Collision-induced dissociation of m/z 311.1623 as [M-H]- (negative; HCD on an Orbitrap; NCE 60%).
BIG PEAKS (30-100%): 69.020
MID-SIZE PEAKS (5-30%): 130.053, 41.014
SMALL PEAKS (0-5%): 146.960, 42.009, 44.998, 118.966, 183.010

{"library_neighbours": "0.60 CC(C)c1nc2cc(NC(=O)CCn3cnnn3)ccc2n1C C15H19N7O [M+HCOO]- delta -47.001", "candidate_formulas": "C16H20N6O (-0.9 ppm), C18H23F3O (-1.7 ppm), C14H30FO2PS (+2.4 ppm), C11H20F4N6 (+3.3 ppm), C15H24N2O5 (+3.4 ppm); 15 CHNOPSFCl formulas within 5 ppm", "formula": "C16H20N6O", "fragments": "69.020 CHN4-", "smiles": "c1ccc(NC(=O)CCCn2cnnn2)c2ccn(C(C)C)c12"}
